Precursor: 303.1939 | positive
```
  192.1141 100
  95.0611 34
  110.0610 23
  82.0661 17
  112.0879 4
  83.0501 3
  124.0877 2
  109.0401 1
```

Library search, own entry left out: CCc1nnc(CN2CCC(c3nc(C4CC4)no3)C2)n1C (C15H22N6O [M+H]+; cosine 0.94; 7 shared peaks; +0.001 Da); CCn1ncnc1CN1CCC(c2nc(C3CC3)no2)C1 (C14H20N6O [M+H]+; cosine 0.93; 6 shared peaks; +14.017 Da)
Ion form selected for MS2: [M+H]+
Neutral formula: C15H22N6O
Moieties: tertiary amine, pyrrolidine
Structural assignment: CCn1c(C)nnc1CN1CCC(c2nc(C3CC3)no2)C1
Name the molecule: 3-cyclopropyl-5-{1-[(4-ethyl-5-methyl-4H-1,2,4-triazol-3-yl)methyl]pyrrolidin-3-yl}-1,2,4-oxadiazole
MS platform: Bruker timsTOF Pro 2
Collision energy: 40 eV
